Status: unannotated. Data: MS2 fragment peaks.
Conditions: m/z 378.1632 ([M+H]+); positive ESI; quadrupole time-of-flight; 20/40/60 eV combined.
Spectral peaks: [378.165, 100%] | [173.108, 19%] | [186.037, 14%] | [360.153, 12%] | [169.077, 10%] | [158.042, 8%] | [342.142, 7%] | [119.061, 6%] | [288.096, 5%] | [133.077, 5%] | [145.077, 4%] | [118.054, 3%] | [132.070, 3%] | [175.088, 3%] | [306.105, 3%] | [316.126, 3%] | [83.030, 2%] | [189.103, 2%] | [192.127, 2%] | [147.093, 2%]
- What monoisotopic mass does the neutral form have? 377.1551
- Calculated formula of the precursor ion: C19H22F2N3O3+
- Which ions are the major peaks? 360.153 C19H20F2N3O2+; 186.037 C8H6F2NO2+; 158.042 C7H6F2NO+
- Can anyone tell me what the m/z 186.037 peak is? C8H6F2NO2+
- What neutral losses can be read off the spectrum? H2O (water) to 360.153
- Proposed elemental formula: C19H21F2N3O3
- Structure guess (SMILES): O=C(Nc1ccccc1N1CCC(O)CC1)c1ccnc(OCC(F)F)c1
